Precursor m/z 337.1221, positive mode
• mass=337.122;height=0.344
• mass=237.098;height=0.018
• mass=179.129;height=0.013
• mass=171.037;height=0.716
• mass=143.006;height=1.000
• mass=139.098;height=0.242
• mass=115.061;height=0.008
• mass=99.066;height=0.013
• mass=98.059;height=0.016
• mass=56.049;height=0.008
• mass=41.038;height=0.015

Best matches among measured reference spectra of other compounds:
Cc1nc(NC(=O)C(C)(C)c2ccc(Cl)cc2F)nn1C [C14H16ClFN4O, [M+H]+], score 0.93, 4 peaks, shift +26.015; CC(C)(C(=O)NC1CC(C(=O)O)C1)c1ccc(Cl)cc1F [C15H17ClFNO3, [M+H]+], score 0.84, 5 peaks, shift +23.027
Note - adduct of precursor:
[M+H]+
Formulas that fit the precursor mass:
C16H18ClFN4O (-1.5 ppm), C19H17ClN4 (+1.9 ppm), C17H16N6S (-2.7 ppm), C11H15F3N6O3 (-2.8 ppm); 40 CHNOPSFCl formulas within 5 ppm
Top-ranked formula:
C16H18ClFN4O
Which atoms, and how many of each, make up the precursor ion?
C16H19ClFN4O+
In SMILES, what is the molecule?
Cc1nnc(NC(=O)C(C)(C)c2ccc(Cl)cc2F)n1C1CC1
Which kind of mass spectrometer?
Orbitrap ID-X
Which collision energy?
NCE 20/45/60 merged
